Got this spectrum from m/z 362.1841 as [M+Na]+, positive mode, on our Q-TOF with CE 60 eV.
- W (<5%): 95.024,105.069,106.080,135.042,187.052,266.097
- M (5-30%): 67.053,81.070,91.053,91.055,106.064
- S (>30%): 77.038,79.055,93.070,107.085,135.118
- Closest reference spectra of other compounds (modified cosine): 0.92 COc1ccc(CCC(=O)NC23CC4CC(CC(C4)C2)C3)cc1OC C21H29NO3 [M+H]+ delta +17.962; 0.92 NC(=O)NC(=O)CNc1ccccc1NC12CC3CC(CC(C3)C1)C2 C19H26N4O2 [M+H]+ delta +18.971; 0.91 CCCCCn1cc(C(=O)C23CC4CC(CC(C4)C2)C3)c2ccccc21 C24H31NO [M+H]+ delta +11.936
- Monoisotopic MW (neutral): 339.1947
- Formula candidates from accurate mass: C11H27FN7O2P (+0.3 ppm), C20H25N3O2 (+0.6 ppm), C12H30ClN7S (-6.8 ppm), C16H21N9 (+8.5 ppm); 28 CHNOPSFCl formulas within 10 ppm
- So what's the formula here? C20H25N3O2
- Which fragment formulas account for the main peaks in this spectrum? 135.118 C10H15+; 93.070 C7H9+; 79.055 C6H7+
- Exam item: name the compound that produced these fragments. N-(adamantan-1-yl)-N-(2-cyanoethyl)-4-methoxypyridine-2-carboxamide
- Please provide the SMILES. COc1ccnc(C(=O)N(CCC#N)C23CC4CC(CC(C4)C2)C3)c1
